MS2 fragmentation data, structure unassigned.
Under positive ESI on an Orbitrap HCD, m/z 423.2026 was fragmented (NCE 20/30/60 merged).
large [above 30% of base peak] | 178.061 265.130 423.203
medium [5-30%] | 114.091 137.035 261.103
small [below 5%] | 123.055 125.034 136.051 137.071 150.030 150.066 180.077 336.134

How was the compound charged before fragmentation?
[M+H]+
Composition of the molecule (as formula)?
C23H26N4O4
Compound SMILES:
c1(C2NC(=O)NC3=C2C(=O)N(CCN2CCOCC2)C3)c(OC)ccc2ccccc12
